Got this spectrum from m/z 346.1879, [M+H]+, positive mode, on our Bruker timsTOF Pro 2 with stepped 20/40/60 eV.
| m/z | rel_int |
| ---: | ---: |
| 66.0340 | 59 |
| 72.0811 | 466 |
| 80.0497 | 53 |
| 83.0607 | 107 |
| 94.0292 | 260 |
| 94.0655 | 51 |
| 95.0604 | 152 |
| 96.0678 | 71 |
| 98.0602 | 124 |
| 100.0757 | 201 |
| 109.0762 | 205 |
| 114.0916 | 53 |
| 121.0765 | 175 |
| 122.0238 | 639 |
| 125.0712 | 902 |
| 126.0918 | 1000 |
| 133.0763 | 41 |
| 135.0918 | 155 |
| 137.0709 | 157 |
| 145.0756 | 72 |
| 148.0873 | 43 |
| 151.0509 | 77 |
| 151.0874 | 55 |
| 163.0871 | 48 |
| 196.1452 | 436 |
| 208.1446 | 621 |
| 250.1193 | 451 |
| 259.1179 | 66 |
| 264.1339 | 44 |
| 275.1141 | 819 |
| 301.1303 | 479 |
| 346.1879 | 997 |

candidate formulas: C16H31Cl2F2N (+1.3 ppm), C17H23N5O3 (+1.5 ppm), C14H24FN5O4 (-1.8 ppm), C9H28ClN9OS (-5.7 ppm), C15H30F3NS2 (+10.0 ppm); 37 CHNOPSFCl formulas within 10 ppm
formula: C17H23N5O3
precursor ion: C17H24N5O3+
smiles: CCN1CCOC(CNC(=O)c2cc[nH]c(=O)c2)C1c1ccnn1C
